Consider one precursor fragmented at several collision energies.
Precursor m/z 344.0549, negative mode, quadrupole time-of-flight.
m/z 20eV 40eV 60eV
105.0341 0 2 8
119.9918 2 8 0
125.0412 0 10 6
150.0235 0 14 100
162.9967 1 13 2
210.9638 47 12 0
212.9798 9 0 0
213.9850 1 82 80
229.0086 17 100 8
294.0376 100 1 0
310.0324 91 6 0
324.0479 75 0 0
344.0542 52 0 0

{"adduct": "[M-H]-", "formula": "C13H16FN3O3S2", "smiles": "COc1ccc(S(=O)(=O)Nc2nnc(C(C)(C)C)s2)c(F)c1"}
